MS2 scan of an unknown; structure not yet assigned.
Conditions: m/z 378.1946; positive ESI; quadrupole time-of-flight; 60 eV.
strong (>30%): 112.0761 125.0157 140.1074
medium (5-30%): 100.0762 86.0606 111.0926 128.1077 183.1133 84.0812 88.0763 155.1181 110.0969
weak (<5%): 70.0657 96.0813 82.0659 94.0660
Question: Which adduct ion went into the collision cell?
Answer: [M+H]+
Question: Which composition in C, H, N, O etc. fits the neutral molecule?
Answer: C20H28ClN3O2
Question: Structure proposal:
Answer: O=C(NCC1(c2ccc(Cl)cc2)CCC1)NCC1(N2CCOCC2)CC1
